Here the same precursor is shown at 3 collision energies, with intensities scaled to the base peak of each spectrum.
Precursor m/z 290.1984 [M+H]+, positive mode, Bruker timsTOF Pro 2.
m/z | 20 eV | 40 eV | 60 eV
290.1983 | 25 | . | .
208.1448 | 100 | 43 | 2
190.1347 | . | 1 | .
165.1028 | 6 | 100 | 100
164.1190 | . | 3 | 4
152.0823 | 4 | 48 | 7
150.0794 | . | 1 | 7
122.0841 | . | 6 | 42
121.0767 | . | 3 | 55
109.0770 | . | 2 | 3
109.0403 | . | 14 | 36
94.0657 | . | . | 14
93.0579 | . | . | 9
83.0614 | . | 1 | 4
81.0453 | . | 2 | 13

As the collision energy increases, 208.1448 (C11H18N3O+) gives way to 165.1028 (C9H13N2O+) as the dominant ion.
1. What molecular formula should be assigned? C15H23N5O
2. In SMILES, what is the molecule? Cc1cnn(CCNC(=O)c2cc(C(C)(C)C)nn2C)c1
